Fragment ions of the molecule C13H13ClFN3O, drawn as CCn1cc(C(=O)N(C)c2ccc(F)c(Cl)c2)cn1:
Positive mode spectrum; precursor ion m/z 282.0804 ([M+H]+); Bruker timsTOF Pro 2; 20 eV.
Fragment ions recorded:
- small peaks (<5%): 158.0178
- mid-size peaks (5-30%): 95.0241, 186.0122
- big peaks (>30%): 123.0557, 282.0809
CCS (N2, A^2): 160.2
